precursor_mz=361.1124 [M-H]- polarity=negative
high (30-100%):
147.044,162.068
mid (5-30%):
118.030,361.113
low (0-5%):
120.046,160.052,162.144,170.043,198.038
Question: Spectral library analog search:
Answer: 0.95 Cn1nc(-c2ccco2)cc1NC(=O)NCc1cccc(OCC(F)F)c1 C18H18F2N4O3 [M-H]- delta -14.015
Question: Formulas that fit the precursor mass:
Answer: C17H16F2N4O3 (+1.7 ppm), C17H24F2O2S2 (+3.0 ppm), C13H27ClO7S (+8.5 ppm); 107 CHNOPSFCl formulas within 10 ppm
Question: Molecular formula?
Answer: C17H16F2N4O3
Question: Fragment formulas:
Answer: 162.068 C8H8N3O-
Question: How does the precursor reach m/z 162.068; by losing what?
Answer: C9H7F2NO2
Question: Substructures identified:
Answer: urea; benzene ring; furan; pyrazole
Question: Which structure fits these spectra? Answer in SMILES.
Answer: c1ccoc1-c1cc(NC(=O)NCc2cccc(OC(F)F)c2)n(C)n1
Question: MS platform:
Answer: Bruker timsTOF Pro 2
Question: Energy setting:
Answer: stepped 20/40/60 eV
Question: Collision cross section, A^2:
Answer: 188.6
